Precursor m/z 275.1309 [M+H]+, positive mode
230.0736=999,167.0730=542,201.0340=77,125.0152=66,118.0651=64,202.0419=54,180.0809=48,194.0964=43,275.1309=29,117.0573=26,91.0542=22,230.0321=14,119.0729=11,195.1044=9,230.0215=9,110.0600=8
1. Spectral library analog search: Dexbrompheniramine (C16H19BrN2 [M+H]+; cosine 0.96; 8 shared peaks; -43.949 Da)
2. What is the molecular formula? C16H19ClN2
3. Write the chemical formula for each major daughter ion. 230.0736 C14H13ClN+, 201.0340 C12H8ClN+, 167.0730 C12H9N+
4. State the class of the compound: Pheniramines
5. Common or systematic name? Dexchlorpheniramine
6. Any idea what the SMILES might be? CN(C)CCC(c1ccc(Cl)cc1)c1ccccn1
7. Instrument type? Orbitrap ID-X
8. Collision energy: NCE 15/20/30/60 merged
